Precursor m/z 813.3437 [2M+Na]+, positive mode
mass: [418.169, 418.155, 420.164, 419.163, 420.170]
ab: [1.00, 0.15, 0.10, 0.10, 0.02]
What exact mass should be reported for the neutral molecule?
395.1780
Give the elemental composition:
C21H25N5OS
Instrument:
Bruker timsTOF Pro 2
Which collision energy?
60 eV
CCS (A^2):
272.2
